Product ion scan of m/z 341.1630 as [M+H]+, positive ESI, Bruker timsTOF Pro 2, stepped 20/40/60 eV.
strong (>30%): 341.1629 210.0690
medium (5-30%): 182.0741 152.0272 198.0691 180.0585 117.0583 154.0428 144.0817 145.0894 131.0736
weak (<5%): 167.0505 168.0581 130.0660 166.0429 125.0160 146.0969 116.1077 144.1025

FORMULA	C17H25ClN2O3
SMILES	CC(C)C(C)(O)C(=O)NCc1cc(Cl)ccc1N1CCOCC1
